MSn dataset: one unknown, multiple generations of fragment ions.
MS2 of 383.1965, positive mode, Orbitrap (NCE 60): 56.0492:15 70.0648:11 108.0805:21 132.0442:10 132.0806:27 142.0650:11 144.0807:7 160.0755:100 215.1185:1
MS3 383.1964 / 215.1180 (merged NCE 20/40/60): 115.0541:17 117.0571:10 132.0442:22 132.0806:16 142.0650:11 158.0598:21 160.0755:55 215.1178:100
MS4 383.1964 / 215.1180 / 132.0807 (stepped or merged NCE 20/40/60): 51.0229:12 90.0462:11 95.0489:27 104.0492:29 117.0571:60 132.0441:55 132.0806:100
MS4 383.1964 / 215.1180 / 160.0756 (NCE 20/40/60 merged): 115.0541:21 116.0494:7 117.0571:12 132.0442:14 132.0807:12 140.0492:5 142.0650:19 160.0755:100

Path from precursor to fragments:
C22H27N2O4+, minus C9H12O3 gives C13H15N2O+, minus C4H5NO gives C9H10N+
C22H27N2O4+, minus C9H12O3 gives C13H15N2O+, minus C3H5N gives C10H10NO+
State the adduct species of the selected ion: [M+H]+. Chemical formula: C22H26N2O4. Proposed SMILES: C1C(C(=COC)C(=O)OC)C(C=C)CN2CCC3(C(=O)Nc4ccccc43)C12. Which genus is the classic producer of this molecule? Uncaria.
